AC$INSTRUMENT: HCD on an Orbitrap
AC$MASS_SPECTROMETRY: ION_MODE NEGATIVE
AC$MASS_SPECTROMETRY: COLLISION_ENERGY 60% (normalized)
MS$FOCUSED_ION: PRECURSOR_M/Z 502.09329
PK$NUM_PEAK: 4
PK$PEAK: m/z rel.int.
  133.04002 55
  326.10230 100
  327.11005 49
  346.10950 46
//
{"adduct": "[M+Cl]-", "candidate_formulas": "C20H20F3N5O3S (0.0 ppm), C19H28Cl2F5NS (-0.2 ppm), C13H20F2N9O6P (-0.7 ppm), C23H22FN5OS2 (-2.3 ppm); 157 CHNOPSFCl formulas within 5 ppm", "formula": "C20H20F3N5O3S", "smiles": "CN(c1cccc(CNc2nc(Nc3ccc(O)cc3)ncc2C(F)(F)F)c1)S(C)(=O)=O"}
